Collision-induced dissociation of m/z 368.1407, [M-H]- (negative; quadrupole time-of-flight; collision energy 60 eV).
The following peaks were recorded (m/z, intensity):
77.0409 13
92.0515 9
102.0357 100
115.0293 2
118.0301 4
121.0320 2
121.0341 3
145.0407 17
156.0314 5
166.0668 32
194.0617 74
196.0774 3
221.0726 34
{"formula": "C23H19N3O2", "smiles": "CC(NC(=O)c1ccccc1NC(=O)c1ccccc1)c1ccc(C#N)cc1", "name": "2-benzamido-N-[1-(4-cyanophenyl)ethyl]benzamide"}
